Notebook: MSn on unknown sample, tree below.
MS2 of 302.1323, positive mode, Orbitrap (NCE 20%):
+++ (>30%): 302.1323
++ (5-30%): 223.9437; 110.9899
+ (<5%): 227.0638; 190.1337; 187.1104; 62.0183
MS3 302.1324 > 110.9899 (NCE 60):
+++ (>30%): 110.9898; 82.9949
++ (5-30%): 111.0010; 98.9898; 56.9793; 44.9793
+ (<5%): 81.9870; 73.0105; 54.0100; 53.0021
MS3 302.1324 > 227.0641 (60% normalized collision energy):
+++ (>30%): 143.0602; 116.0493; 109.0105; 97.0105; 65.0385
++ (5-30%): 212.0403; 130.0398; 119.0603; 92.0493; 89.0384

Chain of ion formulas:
C16H20N3OS+ -(C11H17N3)-> C5H3OS+
C16H20N3OS+ -(C3H9NO)-> C13H11N2S+
Q: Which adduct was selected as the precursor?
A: [M+H]+
Q: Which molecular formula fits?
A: C16H19N3OS
Q: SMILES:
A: CN1CCN(c2ccccc2NC(=O)c2cccs2)CC1
Q: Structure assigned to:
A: N-[2-(4-methylpiperazin-1-yl)phenyl]thiophene-2-carboxamide
